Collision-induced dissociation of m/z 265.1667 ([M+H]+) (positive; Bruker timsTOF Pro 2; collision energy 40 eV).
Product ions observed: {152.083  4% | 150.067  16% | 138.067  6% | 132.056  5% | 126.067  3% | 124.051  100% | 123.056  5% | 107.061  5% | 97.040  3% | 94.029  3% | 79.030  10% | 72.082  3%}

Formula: C13H20N4O2
Smiles: CCOc1cc(N2CC(NC3CCOC3)C2)ncn1
